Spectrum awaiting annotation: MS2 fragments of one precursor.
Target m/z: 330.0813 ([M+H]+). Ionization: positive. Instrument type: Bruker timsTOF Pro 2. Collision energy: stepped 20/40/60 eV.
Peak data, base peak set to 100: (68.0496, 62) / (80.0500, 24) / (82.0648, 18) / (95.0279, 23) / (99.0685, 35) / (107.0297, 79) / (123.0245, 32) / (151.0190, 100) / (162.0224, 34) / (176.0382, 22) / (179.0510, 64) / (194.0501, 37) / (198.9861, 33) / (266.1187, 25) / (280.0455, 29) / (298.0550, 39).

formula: C14H16FNO5S
groups: alcohol; methoxy; sulfonamide; benzene ring; pyrrolidine; furan; aryl fluoride
smiles: c1cc2oc(S(=O)(=O)N3CC(OC)CC3CO)cc2cc1F
